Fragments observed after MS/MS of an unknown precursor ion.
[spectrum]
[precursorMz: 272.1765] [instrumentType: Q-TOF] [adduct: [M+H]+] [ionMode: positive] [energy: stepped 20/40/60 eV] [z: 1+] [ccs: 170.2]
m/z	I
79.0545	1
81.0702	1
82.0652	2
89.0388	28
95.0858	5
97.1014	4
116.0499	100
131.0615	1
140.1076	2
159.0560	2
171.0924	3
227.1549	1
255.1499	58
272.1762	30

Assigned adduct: [M+H]+. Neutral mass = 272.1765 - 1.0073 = 271.1692 Da.
How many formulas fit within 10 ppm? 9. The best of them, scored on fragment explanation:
C8H23ClFN7 +1.7 ppm, 29%
C16H21N3O +2.8 ppm, 100%
C9H18FN9 +8.5 ppm, 21%
Alternative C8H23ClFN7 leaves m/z 227.1549 unexplained; C16H21N3O annotates it as C15H19N2+.
In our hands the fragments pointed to C16H21N3O: +2.8 ppm, RDBE 8.
Main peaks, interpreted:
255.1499 C16H19N2O+, loss of ammonia (H3N)
171.0924 C11H11N2+, loss of C5H11NO
116.0499 C8H6N+, loss of C8H16N2O
97.1014 C7H13+, loss of C9H9N3O
95.0858 C7H11+, loss of C9H11N3O
89.0388 C7H5+, loss of C9H17N3O
Bond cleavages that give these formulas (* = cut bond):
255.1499 *C(=O)C1CCCCCC1NCc1cccc(C#N)c1
171.0924 *CCC(*)NCc1cccc(C#N)c1
116.0499 *Cc1cccc(C#N)c1
97.1014 *C1CCCCCC1*
In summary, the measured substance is N#Cc1cccc(CNC2CCCCCC2C(N)=O)c1, of composition C16H21N3O.
